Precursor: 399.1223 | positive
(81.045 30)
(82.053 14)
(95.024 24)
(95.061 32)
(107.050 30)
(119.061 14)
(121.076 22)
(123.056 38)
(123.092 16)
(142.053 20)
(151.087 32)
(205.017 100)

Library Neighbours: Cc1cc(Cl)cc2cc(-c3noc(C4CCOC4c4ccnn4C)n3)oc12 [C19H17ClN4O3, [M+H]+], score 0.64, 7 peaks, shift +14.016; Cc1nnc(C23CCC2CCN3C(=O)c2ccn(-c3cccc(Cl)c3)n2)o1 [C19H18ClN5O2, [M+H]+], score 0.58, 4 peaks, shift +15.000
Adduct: [M+H]+
Formula: C20H19ClN4O3
Fragments: 205.017 C10H6ClN2O+; 151.087 C8H11N2O+; 123.056 C6H7N2O+; 95.061 C5H7N2+; 81.045 C4H5N2+
Groups: benzene ring, furan, pyrazole, aryl chloride
Smiles: CCn1nccc1C1OCCC1c1nc(-c2cc3cc(Cl)cc(C)c3o2)no1
Instrument: Bruker timsTOF Pro 2
Collision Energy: 60 eV
Ccs: 203.4
